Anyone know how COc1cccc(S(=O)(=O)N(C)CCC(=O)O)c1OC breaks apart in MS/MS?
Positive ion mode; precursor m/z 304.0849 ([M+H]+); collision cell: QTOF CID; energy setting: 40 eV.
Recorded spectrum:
m/e,RelativeIntensity,annotation
122.037,100,C7H6O2+
121.030,15,C7H5O2+
109.065,7,C7H9O+
77.039,6,C6H5+
79.054,4,C6H7+
107.050,4,C7H7O+
201.022,3,C8H9O4S+
